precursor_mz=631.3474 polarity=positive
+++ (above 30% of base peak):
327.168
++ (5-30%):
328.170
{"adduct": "[2M+Na]+", "formula": "C17H24N2O3", "fragments": "327.168 C17H24N2NaO3+", "instrument": "Bruker timsTOF Pro 2", "collision_energy": "20 eV", "ccs": "244.1"}
